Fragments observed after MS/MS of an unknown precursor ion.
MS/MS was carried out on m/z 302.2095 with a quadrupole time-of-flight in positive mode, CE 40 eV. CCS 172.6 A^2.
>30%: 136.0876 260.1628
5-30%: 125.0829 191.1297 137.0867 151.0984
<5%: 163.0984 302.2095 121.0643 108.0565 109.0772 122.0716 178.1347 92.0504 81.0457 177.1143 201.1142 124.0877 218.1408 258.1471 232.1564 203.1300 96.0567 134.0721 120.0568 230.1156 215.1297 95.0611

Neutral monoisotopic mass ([M+H]+): 302.2095 - 1.0073 = 301.2022 Da
Against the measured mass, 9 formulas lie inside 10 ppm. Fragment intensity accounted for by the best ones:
C12H24FN7O -1.4 ppm, 65%
C15H23N7 +2.4 ppm, 91%
C12H27N7S -8.8 ppm, 67%
Fragment-based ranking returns C15H23N7; error = +2.4 ppm, RDBE = 8.
Main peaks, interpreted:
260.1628 C12H18N7+, loss of propene (C3H6)
191.1297 C10H15N4+, loss of C5H9N3
163.0984 C8H11N4+, loss of C7H13N3
151.0984 C7H11N4+, loss of C8H13N3
136.0876 C7H10N3+, loss of C8H14N4
125.0829 C5H9N4+, loss of C10H15N3
121.0643 C6H7N3+, loss of C9H17N4
Interpreted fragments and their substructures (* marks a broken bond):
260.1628 *n1cnnc1C1CCCN(c2cc(NC)ncn2)C1
191.1297 *C1CCCN(c2cc(NC)ncn2)C1
125.0829 *N(*)c1cc(NC)ncn1
121.0643 *C(*)c1nncn1C(C)C
Annotated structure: N-methyl-6-{3-[4-(propan-2-yl)-4H-1,2,4-triazol-3-yl]piperidin-1-yl}pyrimidin-4-amine (C15H23N7), CNc1cc(N2CCCC(c3nncn3C(C)C)C2)ncn1
